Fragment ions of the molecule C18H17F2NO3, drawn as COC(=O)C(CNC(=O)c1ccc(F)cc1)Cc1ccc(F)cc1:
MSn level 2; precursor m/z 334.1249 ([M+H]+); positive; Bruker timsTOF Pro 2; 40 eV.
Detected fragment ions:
Minor (up to 5%) | 109.0454,133.0450,163.0563
Moderate (5 to 30%) | 95.0296,115.0548
Major (over 30%) | 123.0245,135.0610
